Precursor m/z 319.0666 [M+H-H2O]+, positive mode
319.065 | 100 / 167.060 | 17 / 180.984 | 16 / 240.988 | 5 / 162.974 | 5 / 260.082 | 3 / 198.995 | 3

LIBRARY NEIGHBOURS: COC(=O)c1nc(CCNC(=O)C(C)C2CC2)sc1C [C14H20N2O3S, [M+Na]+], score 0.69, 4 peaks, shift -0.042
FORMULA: C16H17ClN2O2S
RDBE: 9
INSTRUMENT: Orbitrap ID-X
COLLISION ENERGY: 20% (normalized)
